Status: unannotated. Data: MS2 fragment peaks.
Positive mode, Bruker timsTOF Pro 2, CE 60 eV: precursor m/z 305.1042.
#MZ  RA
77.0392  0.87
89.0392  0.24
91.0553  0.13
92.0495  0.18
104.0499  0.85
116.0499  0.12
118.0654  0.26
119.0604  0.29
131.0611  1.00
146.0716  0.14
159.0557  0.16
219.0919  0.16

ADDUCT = [M+H]+
NEUTRAL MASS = 304.0960
PRECURSOR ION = C17H13N4O2+
FRAGMENTS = 77.0392 C6H5+
DIAGNOSTIC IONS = 77.0392 = phenyl
FORMULA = C17H12N4O2
RDBE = 14
GROUPS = benzene ring; pyrimidine
SMILES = O=c1nc2c3cccc(C)c3[nH]c(=O)n2nc1-c1ccccc1
NAME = 8-methyl-3-phenyl-2H,6H,7H-[1,2,4]triazino[2,3-c]quinazoline-2,6-dione
